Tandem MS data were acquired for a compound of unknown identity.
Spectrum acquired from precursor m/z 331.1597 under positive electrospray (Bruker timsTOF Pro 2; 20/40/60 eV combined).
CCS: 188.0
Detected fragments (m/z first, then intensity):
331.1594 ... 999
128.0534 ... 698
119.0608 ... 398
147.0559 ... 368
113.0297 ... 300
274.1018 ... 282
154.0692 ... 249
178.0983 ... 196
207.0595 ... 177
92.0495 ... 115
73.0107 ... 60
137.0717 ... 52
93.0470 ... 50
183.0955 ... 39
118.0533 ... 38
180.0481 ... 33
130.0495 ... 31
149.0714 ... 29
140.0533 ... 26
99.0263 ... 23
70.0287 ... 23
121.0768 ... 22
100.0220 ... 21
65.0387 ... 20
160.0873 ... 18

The [M+H]+ assignment implies a neutral mass of 331.1597 - 1.0073 = 330.1524 Da.
Even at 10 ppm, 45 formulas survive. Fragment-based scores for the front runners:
C14H23FN4O2S -0.5 ppm, 90%
C15H27N2O2PS -2.0 ppm, 84%
C17H22N4OS +3.0 ppm, 98%
C14H26N4OS2 -7.2 ppm, 72%
C10H19FN10S +7.7 ppm, 71%
Fragment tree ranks C17H22N4OS first (+3.0 ppm, RDBE 9).
The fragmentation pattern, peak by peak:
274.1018 C14H16N3OS+, loss of C3H7N
178.0983 C9H12N3O+, loss of C8H11NS
154.0692 C8H12NS+, loss of C9H11N3O
147.0559 C8H7N2O+, loss of C9H16N2S
128.0534 C6H10NS+, loss of C11H13N3O
119.0608 C7H7N2+, loss of C10H16N2OS
113.0297 C5H7NS+, loss of C12H16N3O
Candidate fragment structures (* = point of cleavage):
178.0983 *N(C)C(=O)c1cnc(C2CC2)nc1
154.0692 *C(C)c1sc(CC)nc1C
147.0559 *C(=O)c1cnc(C2CC2)nc1
128.0534 *c1sc(CC)nc1C
Answer: C17H22N4OS, CCc1nc(C)c(C(C)N(C)C(=O)c2cnc(C3CC3)nc2)s1
